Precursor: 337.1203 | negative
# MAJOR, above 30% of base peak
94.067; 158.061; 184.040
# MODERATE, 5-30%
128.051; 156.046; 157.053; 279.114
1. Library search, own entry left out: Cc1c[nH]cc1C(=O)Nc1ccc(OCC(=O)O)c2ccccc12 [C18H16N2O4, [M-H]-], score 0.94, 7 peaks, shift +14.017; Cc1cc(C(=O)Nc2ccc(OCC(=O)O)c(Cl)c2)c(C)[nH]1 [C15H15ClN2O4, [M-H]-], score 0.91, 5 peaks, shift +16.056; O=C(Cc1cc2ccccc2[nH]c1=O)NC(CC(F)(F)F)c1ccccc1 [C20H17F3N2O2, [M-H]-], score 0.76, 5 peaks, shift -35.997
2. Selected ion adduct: [M-H]-
3. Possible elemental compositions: C15H25F2O2PS (-1.5 ppm), C19H18N2O4 (+2.7 ppm), C9H20Cl2N10 (+7.8 ppm); 70 CHNOPSFCl formulas within 10 ppm
4. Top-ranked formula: C19H18N2O4
5. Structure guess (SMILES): Cc1cc(C(=O)Nc2ccc(OCC(=O)O)c3ccccc23)c(C)[nH]1
6. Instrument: Bruker timsTOF Pro 2
7. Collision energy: 40 eV
8. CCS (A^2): 171.1
